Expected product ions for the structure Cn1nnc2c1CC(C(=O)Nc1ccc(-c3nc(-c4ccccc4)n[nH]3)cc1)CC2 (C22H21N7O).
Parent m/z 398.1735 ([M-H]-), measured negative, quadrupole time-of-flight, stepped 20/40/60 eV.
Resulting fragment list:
mz:103.042 int:3
mz:117.045 int:6
mz:234.091 int:40
mz:261.078 int:54
mz:289.109 int:12
mz:370.166 int:12
mz:398.173 int:100
